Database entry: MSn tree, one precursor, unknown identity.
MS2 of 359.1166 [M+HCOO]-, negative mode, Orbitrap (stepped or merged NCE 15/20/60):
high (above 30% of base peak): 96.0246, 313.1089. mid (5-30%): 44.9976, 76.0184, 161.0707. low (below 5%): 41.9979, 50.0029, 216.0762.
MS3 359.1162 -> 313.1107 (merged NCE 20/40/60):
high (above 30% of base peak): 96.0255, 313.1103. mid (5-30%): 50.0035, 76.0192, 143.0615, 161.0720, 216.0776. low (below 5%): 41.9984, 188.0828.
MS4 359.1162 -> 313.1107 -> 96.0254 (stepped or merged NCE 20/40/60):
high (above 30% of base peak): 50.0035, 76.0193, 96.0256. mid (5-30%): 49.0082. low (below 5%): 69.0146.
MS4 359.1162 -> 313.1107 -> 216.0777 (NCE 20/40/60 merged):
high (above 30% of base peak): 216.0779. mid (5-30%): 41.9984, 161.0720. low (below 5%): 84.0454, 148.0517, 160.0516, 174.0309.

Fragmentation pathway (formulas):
C17H16FN4O4- -(CH2O2)-> C16H14FN4O2- -(C11H11N3O2)-> C5H3FN-
C17H16FN4O4- -(CH2O2)-> C16H14FN4O2- -(C5H4FN)-> C11H10N3O2-
1. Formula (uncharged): C16H15FN4O2
2. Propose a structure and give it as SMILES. O=C(NCc1cncc(N2CCCC2=O)c1)c1cncc(F)c1
